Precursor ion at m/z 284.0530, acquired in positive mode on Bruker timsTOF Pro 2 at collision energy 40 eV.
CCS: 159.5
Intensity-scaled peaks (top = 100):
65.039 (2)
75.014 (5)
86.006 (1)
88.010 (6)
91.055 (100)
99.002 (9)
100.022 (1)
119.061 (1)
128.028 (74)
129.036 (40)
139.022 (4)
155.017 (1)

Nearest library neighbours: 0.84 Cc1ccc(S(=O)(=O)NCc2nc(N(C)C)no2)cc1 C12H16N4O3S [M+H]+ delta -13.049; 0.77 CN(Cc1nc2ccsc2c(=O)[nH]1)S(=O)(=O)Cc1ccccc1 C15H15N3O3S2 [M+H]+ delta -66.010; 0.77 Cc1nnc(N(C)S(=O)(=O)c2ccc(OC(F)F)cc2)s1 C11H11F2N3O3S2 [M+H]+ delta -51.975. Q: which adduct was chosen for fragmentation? [M+H]+. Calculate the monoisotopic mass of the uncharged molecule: 283.0449. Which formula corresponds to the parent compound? C11H13N3O2S2. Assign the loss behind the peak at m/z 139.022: C4H7N3OS. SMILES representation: Cc1ccc(S(=O)(=O)N(C)c2nnc(C)s2)cc1.
